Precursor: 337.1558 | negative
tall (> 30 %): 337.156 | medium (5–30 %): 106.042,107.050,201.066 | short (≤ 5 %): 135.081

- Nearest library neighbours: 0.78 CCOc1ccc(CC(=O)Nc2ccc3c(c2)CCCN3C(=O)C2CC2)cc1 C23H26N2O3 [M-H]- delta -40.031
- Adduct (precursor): [M-H]-
- Formulas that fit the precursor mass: C20H22N2O3 (+0.1 ppm), C13H28ClN4O2P (-2.3 ppm), C13H19FN8O2 (+4.7 ppm); 22 CHNOPSFCl formulas within 5 ppm
- Provide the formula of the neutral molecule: C20H22N2O3
- Annotate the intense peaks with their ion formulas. 201.066 C11H9N2O2-; 107.050 C7H7O-; 106.042 C7H6O-
- Resolved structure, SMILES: CCOc1ccc(CC(=O)Nc2cccc(N3CCCC3=O)c2)cc1
- Compound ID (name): 2-(4-ethoxyphenyl)-N-[3-(2-oxopyrrolidin-1-yl)phenyl]acetamide
- MS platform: Orbitrap ID-X
- Collision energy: NCE 20%
